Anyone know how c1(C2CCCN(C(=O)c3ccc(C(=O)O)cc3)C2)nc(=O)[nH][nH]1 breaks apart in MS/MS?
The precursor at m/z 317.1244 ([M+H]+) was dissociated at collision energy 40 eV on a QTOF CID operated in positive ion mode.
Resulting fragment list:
299.1140 6 C15H15N4O3+
149.0239 100 C8H5O3+
121.0290 29 C7H5O2+
93.0338 2 C6H5O+
65.0389 3 C5H5+
CCS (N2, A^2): 176.3
